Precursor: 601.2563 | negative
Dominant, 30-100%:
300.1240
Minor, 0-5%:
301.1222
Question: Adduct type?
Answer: [2M-H]-
Question: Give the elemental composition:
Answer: C17H19NO4
Question: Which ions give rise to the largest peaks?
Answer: 300.1240 C17H18NO4-
Question: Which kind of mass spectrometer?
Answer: Bruker timsTOF Pro 2
Question: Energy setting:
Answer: 20 eV
Question: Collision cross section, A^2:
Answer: 238.4
